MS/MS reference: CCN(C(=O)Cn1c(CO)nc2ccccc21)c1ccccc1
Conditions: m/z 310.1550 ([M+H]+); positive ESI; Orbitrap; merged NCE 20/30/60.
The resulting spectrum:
[91.0544 [0.08] (C7H7+); 106.0654 [0.31] (C7H8N+); 119.0606 [0.07] (C7H7N2+); 131.0608 [0.08] (C8H7N2+); 134.0967 [1.00] (C9H12N+); 145.0763 [0.36] (C9H9N2+); 152.0618 [0.11]; 292.1449 [0.60] (C18H18N3O+); 310.1545 [0.93] (C18H20N3O2+)]
